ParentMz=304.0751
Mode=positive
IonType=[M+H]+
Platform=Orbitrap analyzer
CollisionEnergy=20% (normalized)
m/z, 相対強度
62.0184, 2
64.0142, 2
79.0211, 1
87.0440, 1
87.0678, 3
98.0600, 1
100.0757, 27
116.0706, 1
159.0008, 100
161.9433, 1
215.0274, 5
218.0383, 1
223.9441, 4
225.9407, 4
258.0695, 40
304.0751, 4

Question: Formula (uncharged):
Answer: C13H15ClFNO4
Question: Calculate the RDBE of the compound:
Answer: 6
Question: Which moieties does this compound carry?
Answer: carboxylic acid; amide; benzene ring; aryl fluoride; aryl chloride
Question: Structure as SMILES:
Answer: CN(CCCC(=O)O)C(=O)COc1ccc(F)cc1Cl
